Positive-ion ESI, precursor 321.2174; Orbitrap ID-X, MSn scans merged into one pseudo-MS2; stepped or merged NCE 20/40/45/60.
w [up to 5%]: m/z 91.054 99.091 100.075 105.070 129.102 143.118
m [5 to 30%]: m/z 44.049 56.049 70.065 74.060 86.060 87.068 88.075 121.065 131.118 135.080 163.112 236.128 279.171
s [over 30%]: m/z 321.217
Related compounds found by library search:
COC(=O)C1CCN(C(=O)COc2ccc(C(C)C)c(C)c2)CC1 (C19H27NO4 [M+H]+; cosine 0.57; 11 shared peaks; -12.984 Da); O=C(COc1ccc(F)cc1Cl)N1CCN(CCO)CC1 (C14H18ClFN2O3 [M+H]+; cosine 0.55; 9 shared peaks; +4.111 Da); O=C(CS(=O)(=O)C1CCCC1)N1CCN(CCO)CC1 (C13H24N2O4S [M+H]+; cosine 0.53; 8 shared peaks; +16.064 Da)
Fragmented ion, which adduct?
[M+H]+
What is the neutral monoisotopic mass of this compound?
320.2100
Predicted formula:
C18H28N2O3
Which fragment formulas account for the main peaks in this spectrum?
279.171 C15H23N2O3+, 135.080 C9H11O+, 131.118 C6H15N2O+, 86.060 C4H8NO+, 74.060 C3H8NO+
Contained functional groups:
amide, alcohol, tertiary amine, benzene ring, piperazine
Identify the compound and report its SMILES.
Cc1ccc(C(C)C)c(OCC(=O)N2CCN(CCO)CC2)c1
